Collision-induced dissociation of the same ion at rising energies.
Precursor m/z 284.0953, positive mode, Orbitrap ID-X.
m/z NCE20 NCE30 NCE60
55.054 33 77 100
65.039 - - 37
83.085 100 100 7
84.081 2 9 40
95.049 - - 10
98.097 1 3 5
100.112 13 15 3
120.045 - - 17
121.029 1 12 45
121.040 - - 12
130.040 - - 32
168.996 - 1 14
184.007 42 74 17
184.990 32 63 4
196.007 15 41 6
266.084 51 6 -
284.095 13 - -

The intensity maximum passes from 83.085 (C6H11+) at low energy to 55.054 (C4H7+) at high energy.
- Note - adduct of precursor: [M+H]+
- Major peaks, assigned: 266.084 C13H16NO3S+, 196.007 C8H6NO3S+, 184.990 C7H5O4S+, 184.007 C7H6NO3S+, 168.996 C7H5O3S+, 121.029 C7H5O2+, 100.112 C6H14N+, 84.081 C5H10N+
- Anyone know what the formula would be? C13H17NO4S
- SMILES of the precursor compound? CC1CCCCN1S(=O)(=O)c1ccccc1C(=O)O
